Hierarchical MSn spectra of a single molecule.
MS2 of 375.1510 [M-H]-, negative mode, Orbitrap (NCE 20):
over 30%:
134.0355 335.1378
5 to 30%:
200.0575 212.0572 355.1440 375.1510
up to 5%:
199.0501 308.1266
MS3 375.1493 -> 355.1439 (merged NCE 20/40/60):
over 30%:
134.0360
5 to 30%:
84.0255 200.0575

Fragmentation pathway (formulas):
C16H17F2N8O- -(FH)-> C16H16FN8O-
What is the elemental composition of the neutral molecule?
C16H18F2N8O
Connectivity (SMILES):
O=C(Nc1cnn(Cc2nnc3n2CCCC3)c1)c1ccnn1CC(F)F
